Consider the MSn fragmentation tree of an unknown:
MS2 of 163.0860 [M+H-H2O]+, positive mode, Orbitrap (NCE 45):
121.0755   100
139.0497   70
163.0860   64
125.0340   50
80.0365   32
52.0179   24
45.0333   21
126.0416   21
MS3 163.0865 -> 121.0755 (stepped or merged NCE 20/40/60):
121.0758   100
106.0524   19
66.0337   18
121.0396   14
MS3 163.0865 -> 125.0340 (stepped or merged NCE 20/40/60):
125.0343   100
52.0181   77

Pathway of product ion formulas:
C9H11N2O+ -(C2H2O)-> C7H9N2+
Question: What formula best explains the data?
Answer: C9H12N2O2
Question: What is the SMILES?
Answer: c1c(C(=O)O)nc2n1C(C)CCC2
